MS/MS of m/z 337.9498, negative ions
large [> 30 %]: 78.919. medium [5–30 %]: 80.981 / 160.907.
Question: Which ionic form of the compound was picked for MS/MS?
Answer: [M-H]-
Question: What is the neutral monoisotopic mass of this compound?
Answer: 338.9565
Question: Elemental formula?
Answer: C13H10BrNO3S
Question: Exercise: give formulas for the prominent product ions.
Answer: 160.907 C4H2BrS-; 80.981 C4HS-; 78.919 Br-
Question: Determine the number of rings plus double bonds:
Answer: 9
Question: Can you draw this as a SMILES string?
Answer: O=C(Nc1ccc2c(c1)OCCO2)c1ccc(Br)s1
Question: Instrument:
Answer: Bruker timsTOF Pro 2
Question: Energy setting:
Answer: 60 eV
Question: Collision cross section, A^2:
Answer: 168.9
